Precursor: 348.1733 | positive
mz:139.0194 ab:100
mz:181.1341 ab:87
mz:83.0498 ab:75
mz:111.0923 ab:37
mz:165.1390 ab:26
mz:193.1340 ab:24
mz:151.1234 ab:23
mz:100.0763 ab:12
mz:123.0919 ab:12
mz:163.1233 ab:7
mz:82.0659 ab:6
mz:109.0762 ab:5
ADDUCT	[M+H]+
FORMULA	C18H22FN3O3
GROUPS	amide, phenol, benzene ring, pyrazole, aryl fluoride
SMILES	Cc1nn(C)c(C)c1C1OCCC1CNC(=O)c1ccc(F)cc1O
NAME	rac-4-fluoro-2-hydroxy-N-{[(2R,3S)-2-(1,3,5-trimethyl-1H-pyrazol-4-yl)oxolan-3-yl]methyl}benzamide
INSTRUMENT	Bruker timsTOF Pro 2
COLLISION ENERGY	40 eV
